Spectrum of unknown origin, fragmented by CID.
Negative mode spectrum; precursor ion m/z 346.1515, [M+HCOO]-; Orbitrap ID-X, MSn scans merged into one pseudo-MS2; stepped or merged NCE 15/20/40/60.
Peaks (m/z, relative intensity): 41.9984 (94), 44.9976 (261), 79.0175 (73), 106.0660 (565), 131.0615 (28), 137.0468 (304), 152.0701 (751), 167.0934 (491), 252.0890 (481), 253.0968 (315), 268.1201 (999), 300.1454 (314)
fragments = 300.1454 C15H18N5O2-, 268.1201 C14H14N5O-, 252.0890 C13H10N5O-, 167.0934 C7H11N4O-, 152.0701 C6H8N4O-, 137.0468 C5H5N4O-, 106.0660 C7H8N-, 41.9984 CNO-
formula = C15H19N5O2
rdbe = 9
groups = methoxy, urea, benzene ring, pyrimidine
smiles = COc1ncc(NC(=O)Nc2cccc(C)c2)c(N(C)C)n1
